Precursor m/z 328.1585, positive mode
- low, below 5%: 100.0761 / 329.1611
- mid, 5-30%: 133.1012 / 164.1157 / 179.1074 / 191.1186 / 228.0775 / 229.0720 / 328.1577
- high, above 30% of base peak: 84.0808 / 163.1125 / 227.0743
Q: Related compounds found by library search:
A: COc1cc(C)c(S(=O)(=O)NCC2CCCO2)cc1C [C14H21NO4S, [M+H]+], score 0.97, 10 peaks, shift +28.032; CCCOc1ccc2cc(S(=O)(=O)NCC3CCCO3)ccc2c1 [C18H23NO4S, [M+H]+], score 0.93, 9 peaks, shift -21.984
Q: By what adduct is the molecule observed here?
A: [M+H]+
Q: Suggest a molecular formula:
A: C16H25NO4S
Q: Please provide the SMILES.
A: COc1cc(C)c(S(=O)(=O)NCC2CCCO2)cc1C(C)C
Q: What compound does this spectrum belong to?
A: 4-methoxy-2-methyl-N-[(oxolan-2-yl)methyl]-5-(propan-2-yl)benzene-1-sulfonamide
Q: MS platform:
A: Bruker timsTOF Pro 2
Q: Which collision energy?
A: 20 eV
Q: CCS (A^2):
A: 178.5
